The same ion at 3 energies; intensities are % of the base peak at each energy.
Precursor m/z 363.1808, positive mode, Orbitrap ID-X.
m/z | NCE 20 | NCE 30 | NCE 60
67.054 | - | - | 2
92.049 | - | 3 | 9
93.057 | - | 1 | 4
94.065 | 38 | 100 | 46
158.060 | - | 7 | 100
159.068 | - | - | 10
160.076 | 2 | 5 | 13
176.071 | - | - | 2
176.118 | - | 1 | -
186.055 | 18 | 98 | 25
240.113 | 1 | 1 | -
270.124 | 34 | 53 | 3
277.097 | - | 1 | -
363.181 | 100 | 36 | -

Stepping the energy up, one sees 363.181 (C21H23N4O2+) lose its lead to 158.060 (C10H8NO+).
1. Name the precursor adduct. [M+H]+
2. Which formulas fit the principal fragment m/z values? 270.124 C15H16N3O2+, 186.055 C11H8NO2+, 160.076 C10H10NO+, 159.068 C10H9NO+, 158.060 C10H8NO+, 94.065 C6H8N+
3. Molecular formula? C21H22N4O2
4. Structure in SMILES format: COc1ccc2nccc(C(=O)N3CCN(Cc4cccnc4)CC3)c2c1
